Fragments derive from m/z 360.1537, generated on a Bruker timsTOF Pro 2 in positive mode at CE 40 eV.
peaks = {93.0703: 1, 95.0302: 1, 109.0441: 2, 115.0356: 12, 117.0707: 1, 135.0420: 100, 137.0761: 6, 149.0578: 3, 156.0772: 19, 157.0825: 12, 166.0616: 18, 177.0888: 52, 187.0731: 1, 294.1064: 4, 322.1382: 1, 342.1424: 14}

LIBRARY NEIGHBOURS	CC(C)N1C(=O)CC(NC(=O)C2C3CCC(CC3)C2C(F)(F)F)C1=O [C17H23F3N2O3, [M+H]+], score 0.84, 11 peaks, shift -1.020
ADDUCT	[M+H]+
FORMULA	C16H20F3N3O3
SMILES	Cn1cc(NC(=O)C2C3CCC(CC3)C2C(F)(F)F)c(=O)n(C)c1=O
